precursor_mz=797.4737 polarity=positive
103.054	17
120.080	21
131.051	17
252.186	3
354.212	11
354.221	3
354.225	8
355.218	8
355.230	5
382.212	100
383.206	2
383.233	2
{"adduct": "[2M+H]+", "formula": "C22H30N4O3", "fragments": "382.212 C22H28N3O3+; 131.051 C9H7O+; 120.080 C8H10N+; 103.054 C8H7+", "smiles": "c1ccccc1C(C)(N)C(=O)N1CCC(Cc2nc(C3CCOCC3)no2)CC1", "name": "2-amino-1-(4-{[3-(oxan-4-yl)-1,2,4-oxadiazol-5-yl]methyl}piperidin-1-yl)-2-phenylpropan-1-one", "instrument": "Bruker timsTOF Pro 2", "collision_energy": "60 eV", "ccs": "276.2"}
